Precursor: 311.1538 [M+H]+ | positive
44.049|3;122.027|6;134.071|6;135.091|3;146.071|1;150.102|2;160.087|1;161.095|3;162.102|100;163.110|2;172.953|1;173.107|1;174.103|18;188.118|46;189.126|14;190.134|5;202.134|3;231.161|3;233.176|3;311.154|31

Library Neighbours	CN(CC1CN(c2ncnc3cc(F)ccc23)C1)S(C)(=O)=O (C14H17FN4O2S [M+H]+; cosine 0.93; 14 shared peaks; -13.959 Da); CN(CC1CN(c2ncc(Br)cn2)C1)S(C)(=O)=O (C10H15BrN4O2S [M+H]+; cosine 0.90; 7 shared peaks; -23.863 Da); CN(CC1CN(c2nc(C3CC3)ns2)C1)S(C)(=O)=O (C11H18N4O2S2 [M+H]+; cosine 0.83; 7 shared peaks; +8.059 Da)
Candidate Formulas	C15H28Cl2O2 (-0.4 ppm), C14H22N4O2S (+0.6 ppm), C13H26O6S (+4.9 ppm); 15 CHNOPSFCl formulas within 5 ppm
Formula	C14H22N4O2S
Precursor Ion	C14H23N4O2S+
Fragments	189.126 C11H15N3+, 188.118 C11H14N3+, 174.103 C10H12N3+, 162.102 C9H12N3+, 122.027 C3H8NO2S+
Smiles	S(C)(=O)(=O)N(C)CC1CN(c2ncnc3c2CCCC3)C1
Instrument	Orbitrap ID-X
Collision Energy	45% (normalized)
